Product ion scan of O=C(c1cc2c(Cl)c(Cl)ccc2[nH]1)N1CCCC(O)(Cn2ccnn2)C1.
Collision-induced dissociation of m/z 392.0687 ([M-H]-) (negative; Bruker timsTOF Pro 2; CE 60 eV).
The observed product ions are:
strong (>30%): 182.965 [C8H3Cl2N-] 183.973 [C8H4Cl2N-]
medium (5-30%): 147.995 [C8H3ClN-] 197.988 238.978 [C10H5Cl2N2O-] 309.021 [C14H11Cl2N2O2-]
weak (<5%): 68.026 [C2H2N3-] 211.966 [C9H4Cl2NO-]
Collision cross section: 186.2
